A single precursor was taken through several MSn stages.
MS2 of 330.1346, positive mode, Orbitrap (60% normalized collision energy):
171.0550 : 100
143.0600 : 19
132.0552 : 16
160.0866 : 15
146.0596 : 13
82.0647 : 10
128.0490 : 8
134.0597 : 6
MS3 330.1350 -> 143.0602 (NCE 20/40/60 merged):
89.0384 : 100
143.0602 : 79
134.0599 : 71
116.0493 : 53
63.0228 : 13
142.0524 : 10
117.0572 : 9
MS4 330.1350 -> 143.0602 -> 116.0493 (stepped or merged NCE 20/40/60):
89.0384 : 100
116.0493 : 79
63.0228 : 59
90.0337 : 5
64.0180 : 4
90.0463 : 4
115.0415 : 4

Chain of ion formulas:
C19H16N5O+ -(C10H9N3O)-> C9H7N2+ -(CHN)-> C8H6N+
Q: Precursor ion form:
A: [M+H]+
Q: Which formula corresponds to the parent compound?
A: C19H15N5O
Q: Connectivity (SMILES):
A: O=C(Nc1cccc2ncccc12)c1ccc2nc(C3CC3)cn2n1
